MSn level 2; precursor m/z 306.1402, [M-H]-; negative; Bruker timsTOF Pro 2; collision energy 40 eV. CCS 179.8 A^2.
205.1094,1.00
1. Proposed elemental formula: C14H21N5OS
2. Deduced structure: c1(CCC(=O)Nc2nnc(CCC)s2)c(C)nn(C)c1C
